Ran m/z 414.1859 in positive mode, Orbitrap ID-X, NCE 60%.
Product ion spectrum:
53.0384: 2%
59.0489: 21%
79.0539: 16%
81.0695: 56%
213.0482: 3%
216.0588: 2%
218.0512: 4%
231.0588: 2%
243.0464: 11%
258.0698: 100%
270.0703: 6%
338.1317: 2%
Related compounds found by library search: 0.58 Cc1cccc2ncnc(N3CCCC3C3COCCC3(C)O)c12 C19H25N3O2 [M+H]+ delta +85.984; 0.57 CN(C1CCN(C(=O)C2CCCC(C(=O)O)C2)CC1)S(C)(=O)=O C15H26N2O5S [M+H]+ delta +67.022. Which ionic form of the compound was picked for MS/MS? [M+H]+. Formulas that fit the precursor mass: C27H24FNO2 (-1.2 ppm), C22H27N3O3S (+3.2 ppm), C25H23F4N (+4.7 ppm); 55 CHNOPSFCl formulas within 5 ppm. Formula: C22H27N3O3S. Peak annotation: 270.0703 C14H12N3OS+; 258.0698 C13H12N3OS+; 81.0695 C6H9+; 79.0539 C6H7+; 59.0489 C3H7O+. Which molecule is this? CD38 inhibitor 1. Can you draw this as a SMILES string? N(c1cc(=O)n(C)c2ccc(-c3cncs3)cc12)C1CCC(OCCOC)CC1.
